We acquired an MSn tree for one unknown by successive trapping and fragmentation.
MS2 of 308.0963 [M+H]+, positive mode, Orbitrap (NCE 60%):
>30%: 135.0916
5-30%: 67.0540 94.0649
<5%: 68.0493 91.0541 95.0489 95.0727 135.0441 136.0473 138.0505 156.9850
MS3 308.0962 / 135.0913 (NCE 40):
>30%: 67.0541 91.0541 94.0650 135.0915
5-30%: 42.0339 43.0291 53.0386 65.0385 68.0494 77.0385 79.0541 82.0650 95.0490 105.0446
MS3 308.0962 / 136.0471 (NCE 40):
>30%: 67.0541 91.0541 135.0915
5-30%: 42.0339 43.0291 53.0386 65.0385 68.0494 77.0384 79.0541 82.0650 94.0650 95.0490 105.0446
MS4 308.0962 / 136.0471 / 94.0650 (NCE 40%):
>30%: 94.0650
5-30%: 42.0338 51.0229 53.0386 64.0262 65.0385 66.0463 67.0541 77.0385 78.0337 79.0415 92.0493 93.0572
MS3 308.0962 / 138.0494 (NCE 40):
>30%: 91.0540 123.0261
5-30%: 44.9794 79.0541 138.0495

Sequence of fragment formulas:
C15H16ClFN3O+, minus C7H5ClFNO gives C8H11N2+
FORMULA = C15H15ClFN3O
SMILES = Cn1nc(CNC(=O)c2c(F)cccc2Cl)cc1C1CC1
